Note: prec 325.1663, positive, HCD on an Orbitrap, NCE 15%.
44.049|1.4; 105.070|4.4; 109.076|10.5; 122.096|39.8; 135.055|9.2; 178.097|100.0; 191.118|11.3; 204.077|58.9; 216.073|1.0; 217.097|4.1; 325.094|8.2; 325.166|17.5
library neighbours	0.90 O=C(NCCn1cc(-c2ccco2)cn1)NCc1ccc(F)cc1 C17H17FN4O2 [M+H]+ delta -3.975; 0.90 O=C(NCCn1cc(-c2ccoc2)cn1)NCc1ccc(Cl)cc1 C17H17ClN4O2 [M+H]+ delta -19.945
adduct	[M+H]+
candidate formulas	C15H29FO2S2 (-0.9 ppm), C9H22FN8O2P (+0.9 ppm), C18H20N4O2 (+1.2 ppm), C10H21F5N4O2 (+1.7 ppm), C13H21ClN8 (+3.9 ppm); 16 CHNOPSFCl formulas within 5 ppm
formula	C18H20N4O2
fragments	204.077 C10H10N3O2+; 191.118 C11H15N2O+; 178.097 C9H12N3O+; 135.055 C7H7N2O+; 122.096 C8H12N+
groups	urea, benzene ring, furan, pyrazole
smiles	O=C(NCCc1ccccc1)NCCn1cc(-c2ccco2)cn1
